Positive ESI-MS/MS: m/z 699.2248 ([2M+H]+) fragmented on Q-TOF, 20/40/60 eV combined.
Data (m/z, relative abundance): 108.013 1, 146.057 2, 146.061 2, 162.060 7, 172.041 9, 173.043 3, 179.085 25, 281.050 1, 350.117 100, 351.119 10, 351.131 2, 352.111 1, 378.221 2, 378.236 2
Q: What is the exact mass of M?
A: 349.1096
Q: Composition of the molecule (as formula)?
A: C16H19N3O4S
Q: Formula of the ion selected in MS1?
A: C32H39N6O8S2+
Q: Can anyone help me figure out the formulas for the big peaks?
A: 179.085 C6H15N2O2S+, 172.041 C10H6NO2+, 162.060 C6H12NO2S+
Q: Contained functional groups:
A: amide, sulfonamide, benzene ring, pyridine, pyrrolidine
Q: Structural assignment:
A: CS(=O)(=O)N1CCCC1CNC(=O)c1c[nH]c2ccccc2c1=O
